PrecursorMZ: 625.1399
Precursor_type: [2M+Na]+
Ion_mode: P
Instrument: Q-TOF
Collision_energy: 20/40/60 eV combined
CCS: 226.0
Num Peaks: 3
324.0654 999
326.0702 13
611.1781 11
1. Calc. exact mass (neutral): 301.0762
2. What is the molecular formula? C13H13F2NO5
3. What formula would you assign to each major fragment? 324.0654 C13H13F2NNaO5+
